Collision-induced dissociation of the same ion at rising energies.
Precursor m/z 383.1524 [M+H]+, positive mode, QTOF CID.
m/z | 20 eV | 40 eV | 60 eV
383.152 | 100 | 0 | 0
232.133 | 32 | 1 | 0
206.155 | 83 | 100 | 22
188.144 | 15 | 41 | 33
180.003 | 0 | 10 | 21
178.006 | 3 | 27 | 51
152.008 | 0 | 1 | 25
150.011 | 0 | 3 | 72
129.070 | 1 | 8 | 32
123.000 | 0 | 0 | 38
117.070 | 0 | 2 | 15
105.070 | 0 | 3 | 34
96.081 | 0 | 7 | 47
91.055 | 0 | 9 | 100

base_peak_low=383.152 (C22H24ClN2O2+); base_peak_high=91.055 (C7H7+)
1. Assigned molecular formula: C22H23ClN2O2
2. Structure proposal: O=C(c1[nH]c2ccccc2c1Cl)N1CCCC(CO)(Cc2ccccc2)C1
